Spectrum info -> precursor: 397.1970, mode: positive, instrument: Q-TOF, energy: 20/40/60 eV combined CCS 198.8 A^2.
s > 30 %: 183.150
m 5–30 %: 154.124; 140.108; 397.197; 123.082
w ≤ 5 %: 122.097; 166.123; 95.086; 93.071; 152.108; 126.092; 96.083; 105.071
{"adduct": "[M+H]+", "formula": "C18H23F3N6O", "smiles": "n1nnc(CN2CC(CN)C3(CCOCC3)C2)n1-c1ccc(C(F)(F)F)cc1"}
